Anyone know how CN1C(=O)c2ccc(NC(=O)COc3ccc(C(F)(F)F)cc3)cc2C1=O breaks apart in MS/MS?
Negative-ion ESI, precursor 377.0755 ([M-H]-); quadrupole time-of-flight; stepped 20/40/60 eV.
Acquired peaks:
161.022 / 100 <C7H4F3O->
377.076 / 53 <C18H12F3N2O4->
319.071 / 31 <C18H11N2O4->
176.036 / 22 <C9H6NO3->
141.016 / 5 <C7H3F2O->
121.010 / 4
175.051 / 3 <C9H7N2O2->
298.056 / 2 <C16H8F2N2O2->
